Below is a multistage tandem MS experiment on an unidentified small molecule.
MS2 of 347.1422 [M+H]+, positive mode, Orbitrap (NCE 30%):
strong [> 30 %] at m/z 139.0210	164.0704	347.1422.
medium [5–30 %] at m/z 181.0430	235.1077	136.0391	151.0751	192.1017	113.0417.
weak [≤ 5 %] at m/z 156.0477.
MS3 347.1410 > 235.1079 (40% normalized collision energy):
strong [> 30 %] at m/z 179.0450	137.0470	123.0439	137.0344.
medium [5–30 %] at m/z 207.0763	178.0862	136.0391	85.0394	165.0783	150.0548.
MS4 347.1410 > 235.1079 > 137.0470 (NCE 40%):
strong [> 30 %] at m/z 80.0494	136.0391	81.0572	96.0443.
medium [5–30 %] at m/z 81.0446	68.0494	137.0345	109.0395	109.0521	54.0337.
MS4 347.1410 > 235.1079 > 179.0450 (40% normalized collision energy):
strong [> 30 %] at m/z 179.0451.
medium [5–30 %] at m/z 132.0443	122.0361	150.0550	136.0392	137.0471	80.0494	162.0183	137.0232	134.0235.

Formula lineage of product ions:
C18H23N2O3S+ -(C6H8S)-> C12H15N2O3+ -(C4H8)-> C8H7N2O3+
- Which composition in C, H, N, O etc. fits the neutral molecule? C18H22N2O3S
- Which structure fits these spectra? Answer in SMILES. CCOc1ccc(C=NNC(=O)c2csc(C)c2C)c(OCC)c1
